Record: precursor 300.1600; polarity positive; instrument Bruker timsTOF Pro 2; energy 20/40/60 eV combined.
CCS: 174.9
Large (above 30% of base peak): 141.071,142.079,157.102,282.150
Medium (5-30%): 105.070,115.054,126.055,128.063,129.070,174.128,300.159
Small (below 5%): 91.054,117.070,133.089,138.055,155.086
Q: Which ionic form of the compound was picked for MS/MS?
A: [M+H]+
Q: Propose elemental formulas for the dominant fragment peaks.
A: 282.150 C18H20NO2+; 157.102 C12H13+; 142.079 C11H10+
Q: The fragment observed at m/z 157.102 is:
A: C12H13+
Q: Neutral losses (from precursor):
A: H2O (water) to 282.150
Q: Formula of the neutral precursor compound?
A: C18H21NO3
Q: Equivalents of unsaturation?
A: 9
Q: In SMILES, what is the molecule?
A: Cc1ccc(C23CC2CN(C(=O)C2CCC2C(=O)O)C3)cc1
